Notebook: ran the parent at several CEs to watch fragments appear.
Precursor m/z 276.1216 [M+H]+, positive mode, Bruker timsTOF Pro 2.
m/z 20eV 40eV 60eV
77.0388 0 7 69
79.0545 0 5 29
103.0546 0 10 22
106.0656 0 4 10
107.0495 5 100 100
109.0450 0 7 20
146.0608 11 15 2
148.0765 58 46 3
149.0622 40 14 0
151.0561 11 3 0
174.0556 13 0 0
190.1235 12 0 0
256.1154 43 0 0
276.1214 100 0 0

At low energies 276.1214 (C13H17F3NO2+) dominates the spectrum; 107.0495 (C7H7O+) does so at high energies.
Q: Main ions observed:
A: 256.1154 C13H16F2NO2+, 107.0495 C7H7O+, 103.0546 C8H7+, 79.0545 C6H7+, 77.0388 C6H5+
Q: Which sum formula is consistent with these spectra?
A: C13H16F3NO2
Q: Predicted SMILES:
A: c1(OC(F)(F)F)ccccc1CCC(=O)NC(C)C
